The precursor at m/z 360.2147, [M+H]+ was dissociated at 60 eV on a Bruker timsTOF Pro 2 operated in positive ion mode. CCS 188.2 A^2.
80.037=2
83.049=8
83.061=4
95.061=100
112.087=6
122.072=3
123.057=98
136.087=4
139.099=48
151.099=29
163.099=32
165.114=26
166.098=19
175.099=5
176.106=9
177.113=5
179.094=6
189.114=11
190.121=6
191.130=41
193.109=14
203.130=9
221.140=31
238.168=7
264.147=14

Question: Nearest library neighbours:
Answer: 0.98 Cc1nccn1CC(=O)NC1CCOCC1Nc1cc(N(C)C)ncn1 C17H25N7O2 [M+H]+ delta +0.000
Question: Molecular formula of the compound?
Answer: C17H25N7O2
Question: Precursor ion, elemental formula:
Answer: C17H26N7O2+
Question: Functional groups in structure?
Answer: amide; imidazole; pyrimidine
Question: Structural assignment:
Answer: Cc1cncn1CC(=O)NC1CCOCC1Nc1cc(N(C)C)ncn1
Question: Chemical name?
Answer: N-[(3S,4S)-3-{[6-(dimethylamino)pyrimidin-4-yl]amino}oxan-4-yl]-2-(5-methyl-1H-imidazol-1-yl)acetamide
